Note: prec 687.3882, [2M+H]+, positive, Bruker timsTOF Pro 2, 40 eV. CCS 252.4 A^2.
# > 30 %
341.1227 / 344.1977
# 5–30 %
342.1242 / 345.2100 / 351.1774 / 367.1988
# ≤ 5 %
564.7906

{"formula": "C19H25N3O3", "fragments": "344.1977 C19H26N3O3+", "rdbe": "9"}
